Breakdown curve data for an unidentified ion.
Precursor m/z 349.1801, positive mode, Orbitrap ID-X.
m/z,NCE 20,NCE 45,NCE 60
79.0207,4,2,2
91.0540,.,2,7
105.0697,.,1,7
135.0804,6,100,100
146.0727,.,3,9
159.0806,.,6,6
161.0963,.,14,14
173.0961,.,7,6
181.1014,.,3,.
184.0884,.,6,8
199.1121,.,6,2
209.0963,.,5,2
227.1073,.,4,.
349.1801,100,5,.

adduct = [M+H]+
fragments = 161.0963 C11H13O+
formula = C23H24O3
smiles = Cc1cc(C=C2CCC(=Cc3cc(C)c(O)c(C)c3)C2=O)cc(C)c1O
name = Pentagamavunon-1
